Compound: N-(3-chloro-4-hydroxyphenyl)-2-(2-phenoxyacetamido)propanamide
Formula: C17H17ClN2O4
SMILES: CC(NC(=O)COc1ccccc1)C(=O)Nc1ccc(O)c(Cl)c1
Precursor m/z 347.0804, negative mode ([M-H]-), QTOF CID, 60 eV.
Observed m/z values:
strong | 93.035 [C6H5O-]
medium | 92.051 [C6H6N-]; 106.031 [C6H4NO-]
weak | 78.035 [C5H4N-]; 134.026 [C7H4NO2-]; 149.073 [C8H9N2O-]; 167.986 [C7H3ClNO2-]; 177.065 [C9H9N2O2-]
